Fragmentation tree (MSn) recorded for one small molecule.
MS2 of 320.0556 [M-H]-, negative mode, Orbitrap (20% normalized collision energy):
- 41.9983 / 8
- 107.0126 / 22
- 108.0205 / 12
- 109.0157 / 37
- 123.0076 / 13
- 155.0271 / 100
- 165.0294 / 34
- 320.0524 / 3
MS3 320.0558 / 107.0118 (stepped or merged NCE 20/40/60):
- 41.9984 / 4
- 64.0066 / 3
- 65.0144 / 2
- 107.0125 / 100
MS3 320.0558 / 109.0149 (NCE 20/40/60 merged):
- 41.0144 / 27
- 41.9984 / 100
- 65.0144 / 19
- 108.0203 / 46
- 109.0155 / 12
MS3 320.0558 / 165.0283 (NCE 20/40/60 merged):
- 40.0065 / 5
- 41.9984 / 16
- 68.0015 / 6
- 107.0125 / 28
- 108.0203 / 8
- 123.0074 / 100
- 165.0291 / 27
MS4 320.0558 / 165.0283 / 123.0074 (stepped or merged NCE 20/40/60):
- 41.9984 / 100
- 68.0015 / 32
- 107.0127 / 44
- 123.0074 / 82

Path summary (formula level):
C13H11ClN5O3-, minus C10H10ClNO2 gives C3HN4O-
C13H11ClN5O3-, minus C8H8ClO gives C5H3N5O2-, minus CH2N2 gives C4HN3O2-
FORMULA: C13H12ClN5O3
SMILES: Cc1cc(OCc2nc(-c3nonc3N)no2)cc(C)c1Cl
NAME: 4-{5-[(4-chloro-3,5-dimethylphenoxy)methyl]-1,2,4-oxadiazol-3-yl}-1,2,5-oxadiazol-3-amine
